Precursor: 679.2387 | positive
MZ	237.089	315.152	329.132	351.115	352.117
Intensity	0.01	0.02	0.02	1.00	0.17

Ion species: [2M+Na]+. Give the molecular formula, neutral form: C18H20N2O2S. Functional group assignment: amide, benzene ring, thiazole. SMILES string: CC1(C)CC2(CC2C(=O)NCc2nccs2)c2ccccc2O1. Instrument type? Bruker timsTOF Pro 2. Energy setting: 40 eV. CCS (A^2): 252.7.
